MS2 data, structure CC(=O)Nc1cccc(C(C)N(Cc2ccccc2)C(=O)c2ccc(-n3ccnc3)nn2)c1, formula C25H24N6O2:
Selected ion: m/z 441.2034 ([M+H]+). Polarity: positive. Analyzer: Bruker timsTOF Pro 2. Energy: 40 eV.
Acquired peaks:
91.0547 148 C7H7+
120.0812 977 C8H10N+
144.0813 54 C10H10N+
162.0918 958 C10H12NO+
280.1202 999 C15H14N5O+
